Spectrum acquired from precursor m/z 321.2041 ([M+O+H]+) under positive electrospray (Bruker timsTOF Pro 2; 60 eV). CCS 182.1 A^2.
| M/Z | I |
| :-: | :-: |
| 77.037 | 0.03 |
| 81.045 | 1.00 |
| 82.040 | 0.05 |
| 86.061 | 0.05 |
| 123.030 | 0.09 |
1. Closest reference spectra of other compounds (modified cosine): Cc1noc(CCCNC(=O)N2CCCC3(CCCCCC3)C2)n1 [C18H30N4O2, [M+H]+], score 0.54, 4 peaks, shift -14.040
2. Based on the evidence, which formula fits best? C15H24N6O
3. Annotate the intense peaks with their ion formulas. 86.061 C4H8NO+, 82.040 C3H4N3+, 81.045 C4H5N2+
4. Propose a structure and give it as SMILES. COC1CC(c2nncn2C)N(Cc2cnn(C(C)C)c2)C1
